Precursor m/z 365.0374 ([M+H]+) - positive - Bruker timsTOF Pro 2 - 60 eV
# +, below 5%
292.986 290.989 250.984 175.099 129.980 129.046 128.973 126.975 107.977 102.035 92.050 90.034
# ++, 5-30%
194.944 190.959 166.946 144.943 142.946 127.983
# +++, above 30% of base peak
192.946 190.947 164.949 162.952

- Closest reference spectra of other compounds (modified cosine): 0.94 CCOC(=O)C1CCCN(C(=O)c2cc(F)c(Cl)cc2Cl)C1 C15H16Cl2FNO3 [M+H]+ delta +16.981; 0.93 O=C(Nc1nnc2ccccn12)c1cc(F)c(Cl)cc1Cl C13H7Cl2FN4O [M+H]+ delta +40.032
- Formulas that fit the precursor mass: C11H8ClF3N6O3 (+0.8 ppm), C16H7F3N2O5 (-1.6 ppm), C16H11Cl2FN4O (+2.0 ppm), C17H3F3N6O (-5.3 ppm); 174 CHNOPSFCl formulas within 10 ppm
- Candidate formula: C16H11Cl2FN4O
- Can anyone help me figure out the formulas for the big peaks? 190.947 C7H2Cl2FO+, 162.952 C6H2Cl2F+, 127.983 C6H2ClF+, 126.975 C6HClF+
- Give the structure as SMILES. Cc1nc(NC(=O)c2cc(F)c(Cl)cc2Cl)n(-c2ccccc2)n1
